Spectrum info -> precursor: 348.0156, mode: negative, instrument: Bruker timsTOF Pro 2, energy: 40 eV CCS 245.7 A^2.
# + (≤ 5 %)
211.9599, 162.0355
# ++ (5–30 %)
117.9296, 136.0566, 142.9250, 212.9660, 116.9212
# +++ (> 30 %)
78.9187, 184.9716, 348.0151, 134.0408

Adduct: [M-H]-
Formula: C15H13BrFN3O
Precursor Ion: C15H12BrFN3O-
Smiles: O=C(c1[nH]nc(C2CC2)c1Br)N1CCc2ccc(F)cc21
